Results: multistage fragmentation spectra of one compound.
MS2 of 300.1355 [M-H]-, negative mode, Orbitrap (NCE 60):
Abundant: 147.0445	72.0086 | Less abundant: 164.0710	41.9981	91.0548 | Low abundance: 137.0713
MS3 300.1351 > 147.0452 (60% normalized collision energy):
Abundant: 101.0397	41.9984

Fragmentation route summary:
C16H18N3O3- -(C7H11N3O)-> C9H7O2-
Question: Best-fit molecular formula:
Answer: C16H19N3O3
Question: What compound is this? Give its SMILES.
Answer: Cc1n[nH]c(C)c1CC(=O)NC(Cc1ccccc1)C(=O)O
